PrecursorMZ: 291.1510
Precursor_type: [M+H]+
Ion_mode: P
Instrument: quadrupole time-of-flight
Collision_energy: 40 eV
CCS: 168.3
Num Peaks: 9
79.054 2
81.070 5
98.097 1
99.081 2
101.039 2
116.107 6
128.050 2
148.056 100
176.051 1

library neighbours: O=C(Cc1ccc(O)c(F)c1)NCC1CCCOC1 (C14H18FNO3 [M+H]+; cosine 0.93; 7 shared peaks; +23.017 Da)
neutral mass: 290.1431
candidate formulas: C9H19FN8S (-0.1 ppm), C16H19FN2O2 (+2.3 ppm), C15H24ClFO2 (-4.0 ppm), C11H20ClFN6 (+5.2 ppm), C19H18N2O (+6.2 ppm); 19 CHNOPSFCl formulas within 10 ppm
formula: C16H19FN2O2
precursor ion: C16H20FN2O2+
fragments: 148.056 C9H7FN+, 116.107 C6H14NO+, 81.070 C6H9+
name: 2-(6-fluoro-1H-indol-3-yl)-N-[(oxan-2-yl)methyl]acetamide
smiles: C1CCC(CNC(=O)Cc2c[nH]c3cc(F)ccc23)OC1
